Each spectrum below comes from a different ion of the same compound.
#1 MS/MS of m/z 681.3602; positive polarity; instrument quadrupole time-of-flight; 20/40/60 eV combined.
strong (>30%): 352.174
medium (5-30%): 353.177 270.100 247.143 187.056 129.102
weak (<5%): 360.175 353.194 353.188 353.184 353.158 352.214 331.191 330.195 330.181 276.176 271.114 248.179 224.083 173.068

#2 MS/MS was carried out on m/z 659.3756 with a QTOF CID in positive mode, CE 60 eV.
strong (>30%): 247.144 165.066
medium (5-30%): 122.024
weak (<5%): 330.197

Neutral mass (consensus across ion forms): 329.1855 from 681.3602 as [2M+Na]+, 329.1842 from 659.3756 as [2M+H]+
formula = C17H23N5O2
fragments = from the [2M+Na]+ precursor, 352.174 C17H23N5NaO2+; 247.143 C14H19N2O2+
smiles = Cc1nncn1CCNC(=O)c1ccnc(OC2CCCCC2)c1
